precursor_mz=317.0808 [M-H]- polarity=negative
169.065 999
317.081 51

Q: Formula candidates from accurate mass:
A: C11H13F3N6S (+2.0 ppm), C20H14O4 (-3.6 ppm), C11H16FN4O4P (-3.9 ppm); 38 CHNOPSFCl formulas within 5 ppm
Q: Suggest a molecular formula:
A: C20H14O4
Q: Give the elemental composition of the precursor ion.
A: C20H13O4-
Q: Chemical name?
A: Fendizoic acid
Q: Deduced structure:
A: c1cccc(C(=O)O)c1C(=O)c1ccc(O)c(-c2ccccc2)c1
Q: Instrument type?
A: Orbitrap ID-X
Q: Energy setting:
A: 15% (normalized)
